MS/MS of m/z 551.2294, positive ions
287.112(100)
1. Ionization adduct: [2M+Na]+
2. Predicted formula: C10H15F3N4O
3. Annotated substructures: tertiary amine; pyrrolidine; trifluoromethyl
4. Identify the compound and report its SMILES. CC1(C)C(C(F)(F)F)CCN1Cc1nc(=O)[nH][nH]1
5. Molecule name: 5-{[2,2-dimethyl-3-(trifluoromethyl)pyrrolidin-1-yl]methyl}-2,3-dihydro-1H-1,2,4-triazol-3-one
6. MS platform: Bruker timsTOF Pro 2
7. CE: 40 eV
8. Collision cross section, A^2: 235.2
